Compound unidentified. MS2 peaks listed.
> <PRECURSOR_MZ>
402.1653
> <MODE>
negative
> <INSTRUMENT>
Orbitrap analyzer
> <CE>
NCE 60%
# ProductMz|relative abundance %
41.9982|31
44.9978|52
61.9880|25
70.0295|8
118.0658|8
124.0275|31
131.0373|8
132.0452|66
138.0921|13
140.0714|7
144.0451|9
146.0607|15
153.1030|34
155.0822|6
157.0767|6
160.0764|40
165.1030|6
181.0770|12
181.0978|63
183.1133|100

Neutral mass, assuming [M+HCOO]-: 402.1653 - 44.9982 = 357.1671 Da.
Mass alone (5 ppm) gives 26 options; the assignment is C19H23N3O4, error -4.9 ppm, RDBE 10.
What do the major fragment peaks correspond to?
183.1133 C9H15N2O2-, loss of C11H9NO4
181.0978 C9H13N2O2-, loss of C11H11NO4
160.0764 C10H10NO-, loss of C10H14N2O5
153.1030 C8H13N2O-, loss of C12H11NO5
132.0452 C8H6NO-, loss of C12H18N2O5
Suggested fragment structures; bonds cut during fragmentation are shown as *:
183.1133 *CC1C(=O)NC(CC(C)C)C(=O)N1*
181.0978 *CC1C(=O)NC(CC(C)C)C(=O)N1*
132.0452 *c1ccccc1N(*)C(C)=O
Compound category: Indoles and derivatives / Pyrroloindoles
The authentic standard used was Protubonine A, C19H23N3O4, SMILES CC(=O)N1c2ccccc2C2(O)CC3C(=O)NC(CC(C)C)C(=O)N3C12.
